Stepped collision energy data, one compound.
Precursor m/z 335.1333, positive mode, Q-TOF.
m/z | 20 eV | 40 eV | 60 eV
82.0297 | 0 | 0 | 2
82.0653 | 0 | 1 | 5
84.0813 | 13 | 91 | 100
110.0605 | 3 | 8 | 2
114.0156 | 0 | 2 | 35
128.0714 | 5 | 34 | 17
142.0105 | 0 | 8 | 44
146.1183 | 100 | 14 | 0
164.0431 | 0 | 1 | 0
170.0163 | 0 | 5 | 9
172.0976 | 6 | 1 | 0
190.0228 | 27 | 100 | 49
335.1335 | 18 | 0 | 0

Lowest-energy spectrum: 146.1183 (C7H16NO2+) on top. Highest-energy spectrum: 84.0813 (C5H10N+) on top.
adduct	[M+H]+
fragments	190.0228 C6H3F3N3O+, 146.1183 C7H16NO2+, 128.0714 C6H10NO2+, 84.0813 C5H10N+
formula	C13H17F3N4O3
smiles	O=C(Nc1ccc(C(F)(F)F)nn1)N1CCCC(OCCO)C1
